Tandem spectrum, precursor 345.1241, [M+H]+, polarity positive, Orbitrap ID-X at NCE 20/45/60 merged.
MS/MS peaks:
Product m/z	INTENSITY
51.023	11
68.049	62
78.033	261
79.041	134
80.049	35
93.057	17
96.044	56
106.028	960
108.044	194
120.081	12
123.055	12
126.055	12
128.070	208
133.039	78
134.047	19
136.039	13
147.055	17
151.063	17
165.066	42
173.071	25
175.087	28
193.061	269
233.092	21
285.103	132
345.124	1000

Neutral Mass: 344.1172
Precursor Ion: C18H18FN2O4+
Fragments: 193.061 C9H9N2O3+, 106.028 C6H4NO+, 78.033 C5H4N+
Formula: C18H17FN2O4
Rdbe: 11
Groups: ester, amide, methoxy, benzene ring, pyridine, pyrrolidine, aryl fluoride
Smiles: COC(=O)C1CC(Oc2ccccc2F)CN1C(=O)c1cccnc1
